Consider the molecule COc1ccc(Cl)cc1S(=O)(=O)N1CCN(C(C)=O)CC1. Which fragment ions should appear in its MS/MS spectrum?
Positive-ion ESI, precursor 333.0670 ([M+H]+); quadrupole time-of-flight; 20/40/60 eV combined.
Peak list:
**over 30%** 85.076; 291.057
**5 to 30%** 86.083; 111.000; 333.068
**up to 5%** 68.050; 77.039
Ion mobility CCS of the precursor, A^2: 172.2
